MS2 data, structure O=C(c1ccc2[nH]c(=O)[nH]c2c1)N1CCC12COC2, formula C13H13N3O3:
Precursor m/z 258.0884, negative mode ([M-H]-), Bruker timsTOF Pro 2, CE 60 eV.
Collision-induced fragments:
Large, 30-100% | 132.0332 [C7H4N2O-]
Medium, 5-30% | 133.0406 [C7H5N2O-],158.0363 [C8H4N3O-]
Small, 0-5% | 115.0305 [C7H3N2-],131.0253 [C7H3N2O-],145.0412 [C8H5N2O-],157.0410,159.0568,188.0475 [C9H6N3O2-]
